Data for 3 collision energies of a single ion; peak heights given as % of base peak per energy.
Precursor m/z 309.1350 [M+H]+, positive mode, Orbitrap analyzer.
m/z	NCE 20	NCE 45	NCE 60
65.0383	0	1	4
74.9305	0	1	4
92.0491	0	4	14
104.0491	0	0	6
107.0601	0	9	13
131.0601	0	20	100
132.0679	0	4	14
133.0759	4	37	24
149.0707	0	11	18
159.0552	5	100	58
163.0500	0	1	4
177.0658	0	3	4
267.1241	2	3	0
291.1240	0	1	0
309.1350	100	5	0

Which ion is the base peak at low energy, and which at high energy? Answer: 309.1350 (C17H17N4O2+) and 131.0601 (C8H7N2+), respectively.
Question: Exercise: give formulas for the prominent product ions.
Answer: 159.0552 C9H7N2O+; 149.0707 C8H9N2O+; 133.0759 C8H9N2+; 132.0679 C8H8N2+; 131.0601 C8H7N2+; 107.0601 C6H7N2+; 92.0491 C6H6N+
Question: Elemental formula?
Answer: C17H16N4O2
Question: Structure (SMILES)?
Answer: CC(=O)Nc1ccc(NC(=O)c2cccc3ncn(C)c23)cc1
